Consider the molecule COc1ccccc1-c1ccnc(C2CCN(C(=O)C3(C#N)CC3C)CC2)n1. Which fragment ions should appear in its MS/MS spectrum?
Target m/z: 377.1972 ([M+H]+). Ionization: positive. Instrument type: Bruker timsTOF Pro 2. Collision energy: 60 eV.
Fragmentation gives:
[237.103,100] [C15H13N2O+] [223.087,41] [C14H11N2O+] [210.100,40] [213.103,39] [C13H13N2O+] [211.087,35] [C13H11N2O+] [225.102,27] [C14H13N2O+] [198.079,25] [C12H10N2O+] [199.087,24] [C12H11N2O+] [253.133,13] [C16H17N2O+] [209.072,13] [C13H9N2O+] [239.117,12] [C15H15N2O+] [80.050,12] [C5H6N+] [221.108,12] [C15H13N2+] [172.063,10] [C10H8N2O+] [209.108,8] [C14H13N2+]
